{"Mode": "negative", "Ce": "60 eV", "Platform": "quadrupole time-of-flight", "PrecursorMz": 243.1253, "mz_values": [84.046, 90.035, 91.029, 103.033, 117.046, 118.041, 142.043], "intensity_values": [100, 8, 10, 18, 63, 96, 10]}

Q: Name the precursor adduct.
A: [M-H]-
Q: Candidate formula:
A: C13H16N4O
Q: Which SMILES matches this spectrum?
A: CC(CN1CCCC1=O)Nc1ccc(C#N)nc1
Q: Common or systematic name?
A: 5-{[1-(2-oxopyrrolidin-1-yl)propan-2-yl]amino}pyridine-2-carbonitrile
